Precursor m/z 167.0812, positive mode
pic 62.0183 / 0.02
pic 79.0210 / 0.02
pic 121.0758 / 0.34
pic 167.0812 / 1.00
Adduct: [M+H]+
Neutral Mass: 166.0742
Candidate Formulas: C8H10N2O2 (-1.8 ppm)
Formula: C8H10N2O2
Fragments: 121.0758 C7H9N2+
Smiles: C(=O)(O)C1CCCc2[nH]ncc21
Instrument: Orbitrap ID-X
Collision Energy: 20% (normalized)
